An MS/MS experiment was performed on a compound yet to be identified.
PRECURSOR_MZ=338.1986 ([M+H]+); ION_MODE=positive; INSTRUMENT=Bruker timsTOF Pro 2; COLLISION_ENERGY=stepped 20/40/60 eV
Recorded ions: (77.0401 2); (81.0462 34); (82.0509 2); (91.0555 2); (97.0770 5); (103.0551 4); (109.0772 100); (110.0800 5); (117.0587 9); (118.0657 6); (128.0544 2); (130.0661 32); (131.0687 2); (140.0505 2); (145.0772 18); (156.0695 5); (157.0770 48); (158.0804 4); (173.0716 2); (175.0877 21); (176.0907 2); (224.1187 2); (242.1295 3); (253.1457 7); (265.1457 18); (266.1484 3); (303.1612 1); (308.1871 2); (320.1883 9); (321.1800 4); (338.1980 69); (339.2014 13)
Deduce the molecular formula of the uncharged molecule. C19H23N5O
Compound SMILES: CCn1nccc1CNC1CCOC1c1ccnn1-c1ccccc1
